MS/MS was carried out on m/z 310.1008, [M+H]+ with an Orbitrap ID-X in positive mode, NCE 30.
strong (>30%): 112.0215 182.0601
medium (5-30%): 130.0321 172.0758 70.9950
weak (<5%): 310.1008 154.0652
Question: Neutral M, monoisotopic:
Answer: 309.0936
Question: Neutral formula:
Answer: C17H15N3OS
Question: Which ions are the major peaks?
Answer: 182.0601 C12H8NO+; 112.0215 C5H6NS+
Question: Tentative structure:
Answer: Cc1nc(CNC(=O)c2cncc(-c3ccccc3)c2)cs1
